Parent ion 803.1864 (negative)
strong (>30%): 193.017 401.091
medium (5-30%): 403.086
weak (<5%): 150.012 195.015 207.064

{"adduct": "[2M-H]-", "neutral_mass": "402.0982", "formula": "C20H19ClN2O5", "name": "3-[(3-chloro-1H-indol-2-yl)formamido]-3-(3,4-dimethoxyphenyl)propanoic acid", "smiles": "COc1ccc(C(CC(=O)O)NC(=O)c2[nH]c3ccccc3c2Cl)cc1OC", "instrument": "Bruker timsTOF Pro 2", "collision_energy": "40 eV", "ccs": "269.3"}
